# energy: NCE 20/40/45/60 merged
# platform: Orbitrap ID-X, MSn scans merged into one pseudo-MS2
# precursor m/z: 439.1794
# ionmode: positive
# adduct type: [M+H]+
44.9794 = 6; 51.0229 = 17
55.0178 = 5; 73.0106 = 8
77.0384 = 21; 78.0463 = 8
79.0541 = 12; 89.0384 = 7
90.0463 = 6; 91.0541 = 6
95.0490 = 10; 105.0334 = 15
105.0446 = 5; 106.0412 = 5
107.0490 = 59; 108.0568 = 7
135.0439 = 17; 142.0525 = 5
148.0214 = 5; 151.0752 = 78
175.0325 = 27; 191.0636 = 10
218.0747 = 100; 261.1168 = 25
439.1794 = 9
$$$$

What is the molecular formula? C23H26N4O3S. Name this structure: 2-(3,4-DIMETHOXYPHENYL)-1-{4-[5-(4-METHYL-1,3-THIAZOL-2-YL)PYRIDIN-2-YL]PIPERAZIN-1-YL}ETHAN-1-ONE. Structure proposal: c1(-c2nc(C)cs2)ccc(N2CCN(C(=O)Cc3ccc(OC)c(OC)c3)CC2)nc1.
